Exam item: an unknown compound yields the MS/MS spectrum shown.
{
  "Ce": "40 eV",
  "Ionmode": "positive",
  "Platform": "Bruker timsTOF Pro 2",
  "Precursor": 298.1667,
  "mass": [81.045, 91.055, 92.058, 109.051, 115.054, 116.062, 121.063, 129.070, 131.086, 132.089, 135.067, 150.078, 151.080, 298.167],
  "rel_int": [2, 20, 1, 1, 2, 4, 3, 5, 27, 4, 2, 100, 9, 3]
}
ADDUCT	[M+H]+
NEUTRAL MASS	297.1590
PRECURSOR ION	C16H20N5O+
FRAGMENTS	150.078 C6H8N5+; 131.086 C10H11+; 129.070 C10H9+; 116.062 C9H8+; 91.055 C7H7+
DIAGNOSTIC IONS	91.055 = benzyl/tropylium
FORMULA	C16H19N5O
RDBE	10
GROUPS	alcohol; aniline nitrogen; benzene ring
SMILES	Cc1nnc2ccc(NC(CCCO)c3ccccc3)nn12
